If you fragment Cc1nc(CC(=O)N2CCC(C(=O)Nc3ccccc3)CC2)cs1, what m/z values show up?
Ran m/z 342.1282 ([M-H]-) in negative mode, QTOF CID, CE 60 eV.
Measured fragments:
70.996:20 92.051:100[C6H6N-] 203.120:14[C12H15N2O-]
Ion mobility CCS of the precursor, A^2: 190.6
